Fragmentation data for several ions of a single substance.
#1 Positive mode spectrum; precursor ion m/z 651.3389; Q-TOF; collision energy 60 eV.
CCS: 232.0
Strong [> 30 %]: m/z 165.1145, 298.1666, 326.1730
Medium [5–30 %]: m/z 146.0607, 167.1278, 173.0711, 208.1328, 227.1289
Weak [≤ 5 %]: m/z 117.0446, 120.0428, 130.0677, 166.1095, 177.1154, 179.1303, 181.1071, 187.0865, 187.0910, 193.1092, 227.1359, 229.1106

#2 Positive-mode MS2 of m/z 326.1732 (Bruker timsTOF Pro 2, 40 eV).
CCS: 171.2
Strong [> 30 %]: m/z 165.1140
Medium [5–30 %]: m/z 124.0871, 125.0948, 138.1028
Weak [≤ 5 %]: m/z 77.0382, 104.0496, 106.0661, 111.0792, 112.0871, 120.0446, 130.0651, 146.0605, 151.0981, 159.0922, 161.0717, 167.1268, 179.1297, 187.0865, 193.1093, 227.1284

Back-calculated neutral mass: 325.1658 from 651.3389 as [2M+H]+, 325.1659 from 326.1732 as [M+H]+.
1. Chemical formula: C16H19N7O
2. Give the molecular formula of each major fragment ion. from the [2M+H]+ precursor, 326.1730 C16H20N7O+; 179.1303 C9H15N4+; 167.1278 C8H15N4+; 165.1145 C8H13N4+
3. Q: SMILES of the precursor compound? CC(C)c1nnc2n1CCN(C(=O)Cn1nnc3ccccc31)C2
4. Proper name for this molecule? 2-(1H-1,2,3-benzotriazol-1-yl)-1-[3-(propan-2-yl)-5H,6H,7H,8H-[1,2,4]triazolo[4,3-a]pyrazin-7-yl]ethan-1-one
